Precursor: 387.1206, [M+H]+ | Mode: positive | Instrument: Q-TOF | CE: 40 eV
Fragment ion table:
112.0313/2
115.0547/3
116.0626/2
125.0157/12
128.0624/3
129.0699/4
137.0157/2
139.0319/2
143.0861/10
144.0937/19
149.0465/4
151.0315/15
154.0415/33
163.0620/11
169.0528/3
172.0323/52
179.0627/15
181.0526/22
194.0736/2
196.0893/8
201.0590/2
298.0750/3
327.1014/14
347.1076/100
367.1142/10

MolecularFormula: C17H18ClF3N4O. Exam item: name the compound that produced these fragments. 4-(3-chlorophenyl)-N-[1-methyl-3-(trifluoromethyl)-1H-pyrazol-4-yl]piperidine-1-carboxamide. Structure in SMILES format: Cn1cc(NC(=O)N2CCC(c3cccc(Cl)c3)CC2)c(C(F)(F)F)n1.
